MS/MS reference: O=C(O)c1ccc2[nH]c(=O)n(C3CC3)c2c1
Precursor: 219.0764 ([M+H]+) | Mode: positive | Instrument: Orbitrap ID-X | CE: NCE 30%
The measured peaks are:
219.0765 58
191.0451 51
175.0866 18
163.0502 100
161.0344 26
159.0065 13
147.0552 20
119.0603 24
